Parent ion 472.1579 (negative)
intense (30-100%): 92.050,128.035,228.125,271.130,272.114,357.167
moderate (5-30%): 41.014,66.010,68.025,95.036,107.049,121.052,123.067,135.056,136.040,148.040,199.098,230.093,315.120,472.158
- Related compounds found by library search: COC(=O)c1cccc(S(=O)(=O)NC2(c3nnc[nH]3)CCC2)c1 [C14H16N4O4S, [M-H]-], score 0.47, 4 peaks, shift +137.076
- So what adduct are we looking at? [M-H]-
- From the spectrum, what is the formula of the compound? C20H23N7O7
- Exercise: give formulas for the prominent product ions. 357.167 C17H21N6O3-, 128.035 C5H6NO3-, 92.050 C6H6N-
- Product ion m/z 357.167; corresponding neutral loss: C3HNO4
- Compound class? Organoheterocyclic compounds > Pteridines and derivatives > Pterins and derivatives
- NP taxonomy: Alkaloids > Pseudoalkaloids
- Elucidated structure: n1c(N)[nH]c2c(c1=O)N(C=O)C(CNc1ccc(C(=O)NC(CCC(=O)O)C(=O)O)cc1)CN2
- What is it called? Calcium levofolinate
- Family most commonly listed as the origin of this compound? Hominidae
- MS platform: Orbitrap ID-X, MSn scans merged into one pseudo-MS2
- CE: stepped or merged NCE 20/40/45/60
